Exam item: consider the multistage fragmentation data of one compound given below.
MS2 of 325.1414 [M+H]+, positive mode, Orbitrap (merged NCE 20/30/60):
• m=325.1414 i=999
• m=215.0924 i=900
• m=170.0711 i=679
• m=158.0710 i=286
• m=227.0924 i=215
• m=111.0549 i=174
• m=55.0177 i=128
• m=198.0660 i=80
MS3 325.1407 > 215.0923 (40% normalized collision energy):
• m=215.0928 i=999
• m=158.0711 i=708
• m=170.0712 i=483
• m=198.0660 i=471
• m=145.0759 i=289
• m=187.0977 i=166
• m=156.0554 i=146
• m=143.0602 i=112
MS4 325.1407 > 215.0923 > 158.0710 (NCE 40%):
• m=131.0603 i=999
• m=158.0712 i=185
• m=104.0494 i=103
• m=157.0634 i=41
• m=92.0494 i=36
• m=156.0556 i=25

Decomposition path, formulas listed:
C16H17N6O2+ -(C5H6N2O)-> C11H11N4O+ -(C2H3NO)-> C9H8N3+
FORMULA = C16H16N6O2
SMILES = Cc1noc(CCN2CC(O)=C(c3nc4ccccc4[nH]3)C2=N)n1
